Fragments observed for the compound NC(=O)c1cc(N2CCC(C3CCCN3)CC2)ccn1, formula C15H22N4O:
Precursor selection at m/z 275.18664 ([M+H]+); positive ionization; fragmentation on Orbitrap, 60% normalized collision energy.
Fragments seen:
```text
> 70.06475 100 = C4H8N+
> 136.11178 14 = C9H14N+
> 230.16536 13 = C14H20N3+
> 122.07092 7 = C6H8N3+
> 133.07569 6 = C8H9N2+
> 107.06004 6 = C6H7N2+
> 67.05386 5 = C5H7+
> 161.10710 4 = C10H13N2+
```
